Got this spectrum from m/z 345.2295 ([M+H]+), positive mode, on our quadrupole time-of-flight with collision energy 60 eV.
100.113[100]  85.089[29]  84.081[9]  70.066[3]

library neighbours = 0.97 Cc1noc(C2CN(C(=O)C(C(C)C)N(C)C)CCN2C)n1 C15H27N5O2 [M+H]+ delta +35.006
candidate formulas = C10H30FN8O2P (+2.6 ppm), C19H28N4O2 (+2.9 ppm), C14H28F4N4O (+6.7 ppm); 22 CHNOPSFCl formulas within 10 ppm
formula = C19H28N4O2
diagnostic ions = 84.081 = tetrahydropyridinium (piperidine type)
groups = amide, tertiary amine, benzene ring, piperidine, imidazole
smiles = O=c1[nH]c2ccccc2n1C1CCN(C(=O)C(C(C)C)N(C)C)CC1
name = 1-{1-[(2S)-2-(dimethylamino)-3-methylbutanoyl]piperidin-4-yl}-2,3-dihydro-1H-1,3-benzodiazol-2-one
